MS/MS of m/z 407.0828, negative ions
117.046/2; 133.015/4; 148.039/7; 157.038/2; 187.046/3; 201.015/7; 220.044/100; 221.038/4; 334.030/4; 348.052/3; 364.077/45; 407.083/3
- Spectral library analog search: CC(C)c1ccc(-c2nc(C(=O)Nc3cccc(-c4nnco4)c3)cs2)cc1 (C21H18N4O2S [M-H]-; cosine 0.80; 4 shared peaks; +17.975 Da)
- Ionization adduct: [M-H]-
- Which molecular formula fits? C20H16N4O4S
- Annotated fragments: 221.038 C10H9N2O2S-, 220.044 C11H10NO2S-
- Please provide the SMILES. COc1cccc(-c2nc(C(=O)Nc3cccc(-c4nnco4)c3)cs2)c1OC
- Which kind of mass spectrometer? Bruker timsTOF Pro 2
- Which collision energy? 40 eV
- Collision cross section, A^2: 206.7
